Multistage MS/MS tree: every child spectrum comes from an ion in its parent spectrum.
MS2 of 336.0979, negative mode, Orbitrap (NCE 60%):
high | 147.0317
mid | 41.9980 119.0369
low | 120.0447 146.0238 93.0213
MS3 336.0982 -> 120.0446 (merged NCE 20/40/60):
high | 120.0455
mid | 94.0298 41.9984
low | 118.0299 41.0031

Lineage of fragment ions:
C18H14N3O4- -(C11H8N2O3)-> C7H6NO-
adduct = [M-H]-
formula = C18H15N3O4
smiles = CC(=O)c1cccc(NC(=O)Cn2nc(-c3ccco3)ccc2=O)c1
